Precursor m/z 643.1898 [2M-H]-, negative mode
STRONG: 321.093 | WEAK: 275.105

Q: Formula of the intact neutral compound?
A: C15H18N2O4S
Q: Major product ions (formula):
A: 275.105 C14H15N2O4-
Q: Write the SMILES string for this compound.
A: CC(=O)N1CSCC1C(=O)NC(CC(=O)O)c1ccccc1
Q: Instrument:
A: Bruker timsTOF Pro 2
Q: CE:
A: 20 eV
Q: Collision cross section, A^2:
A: 241.7
